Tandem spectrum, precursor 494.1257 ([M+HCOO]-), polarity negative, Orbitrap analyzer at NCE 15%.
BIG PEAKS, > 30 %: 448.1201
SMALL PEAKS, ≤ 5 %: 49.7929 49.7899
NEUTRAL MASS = 449.1275
CANDIDATE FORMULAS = C25H20FNO6 (+0.1 ppm), C28H19NO5 (+2.6 ppm), C14H23ClF3N5O6 (-3.1 ppm), C23H20ClN5O3 (+4.5 ppm); 120 CHNOPSFCl formulas within 5 ppm
FORMULA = C25H20FNO6
FRAGMENTS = 448.1201 C25H19FNO6-
NEUTRAL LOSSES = CH2O2 (formic acid from the adduct) to 448.1201
SMILES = COc1cc(C(=O)Nc2ccc3oc(-c4ccccc4F)cc(=O)c3c2)cc(OC)c1OC
